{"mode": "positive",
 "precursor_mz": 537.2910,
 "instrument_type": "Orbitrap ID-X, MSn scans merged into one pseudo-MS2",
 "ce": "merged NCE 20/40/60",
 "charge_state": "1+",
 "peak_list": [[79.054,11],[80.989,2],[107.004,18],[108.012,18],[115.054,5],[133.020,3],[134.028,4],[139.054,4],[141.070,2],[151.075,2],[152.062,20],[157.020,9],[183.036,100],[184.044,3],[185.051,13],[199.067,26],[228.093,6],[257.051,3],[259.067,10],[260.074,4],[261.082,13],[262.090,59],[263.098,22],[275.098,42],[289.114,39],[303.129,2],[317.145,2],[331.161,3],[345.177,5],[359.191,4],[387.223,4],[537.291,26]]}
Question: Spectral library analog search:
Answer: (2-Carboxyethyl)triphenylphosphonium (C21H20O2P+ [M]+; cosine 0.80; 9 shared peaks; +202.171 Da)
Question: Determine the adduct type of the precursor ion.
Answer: [M]+
Question: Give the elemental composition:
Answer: C36H42O2P+
Question: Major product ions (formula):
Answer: 289.114 C20H18P+; 275.098 C19H16P+; 263.098 C18H16P+; 262.090 C18H15P+; 261.082 C18H14P+; 199.067 C13H12P+; 185.051 C12H10P+; 183.036 C12H8P+
Question: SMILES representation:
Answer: CC1=C(C)C(=O)C(CCCCCCCCCC[P+](c2ccccc2)(c2ccccc2)c2ccccc2)=CC1=O
Question: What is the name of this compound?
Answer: SKQ-1 ion
